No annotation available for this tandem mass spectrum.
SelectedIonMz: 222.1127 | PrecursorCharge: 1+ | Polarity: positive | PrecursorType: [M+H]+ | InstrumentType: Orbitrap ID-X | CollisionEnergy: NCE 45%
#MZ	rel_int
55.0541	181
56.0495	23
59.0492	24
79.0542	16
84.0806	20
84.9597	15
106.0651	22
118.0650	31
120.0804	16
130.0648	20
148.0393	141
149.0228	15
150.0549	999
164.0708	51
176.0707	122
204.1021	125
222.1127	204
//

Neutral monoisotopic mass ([M+H]+): 222.1127 - 1.0073 = 221.1054 Da
Within 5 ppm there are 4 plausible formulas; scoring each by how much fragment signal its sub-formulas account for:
C12H15NO3 +1.0 ppm, 98%
C10H17F2NS +2.0 ppm, 14%
C9H16FNO4 -4.1 ppm, 14%
C7H16ClN5O +4.9 ppm, 24%
The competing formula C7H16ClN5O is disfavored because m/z 118.0650, explained by C12H15NO3 as C8H8N+, is not a subformula ion of it.
Record: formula C12H15NO3; mass accuracy +1.0 ppm; RDBE 6; chosen by fragment support.
Explaining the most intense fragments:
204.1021 C12H14NO2+, loss of water (H2O)
176.0707 C10H10NO2+, loss of C2H6O
150.0549 C8H8NO2+, loss of C4H8O
148.0393 C8H6NO2+, loss of C4H10O
55.0541 C4H7+, loss of C8H9NO3
The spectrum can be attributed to 4-(4-hydroxypiperidin-1-yl)benzoic acid, C12H15NO3, OC1CCN(c2ccc(C(=O)O)cc2)CC1.
